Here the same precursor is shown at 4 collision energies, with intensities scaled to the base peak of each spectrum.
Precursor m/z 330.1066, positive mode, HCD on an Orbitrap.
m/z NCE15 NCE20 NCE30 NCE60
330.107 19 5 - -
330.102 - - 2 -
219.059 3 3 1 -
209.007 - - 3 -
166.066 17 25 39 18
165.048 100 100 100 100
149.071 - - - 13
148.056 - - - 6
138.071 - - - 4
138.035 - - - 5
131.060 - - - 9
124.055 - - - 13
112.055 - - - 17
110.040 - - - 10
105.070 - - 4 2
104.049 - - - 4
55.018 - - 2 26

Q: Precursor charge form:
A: [M+H]+
Q: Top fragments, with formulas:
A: 166.066 C9H9FNO+, 165.048 C8H9N2S+, 124.055 C7H7FN+, 112.055 C6H7FN+, 55.018 C3H3O+
Q: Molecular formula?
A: C17H16FN3OS
Q: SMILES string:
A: c1cc(F)ccc1NC(=O)CCSc1nc(C)cc(C)c1C#N
